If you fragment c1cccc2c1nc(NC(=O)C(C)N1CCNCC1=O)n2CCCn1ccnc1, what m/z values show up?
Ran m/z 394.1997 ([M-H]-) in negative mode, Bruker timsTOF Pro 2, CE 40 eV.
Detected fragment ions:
Tall [> 30 %]:
132.057	286.130
Medium [5–30 %]:
172.087	326.162	394.195
Short [≤ 5 %]:
67.030	131.050	203.095	258.137	287.138
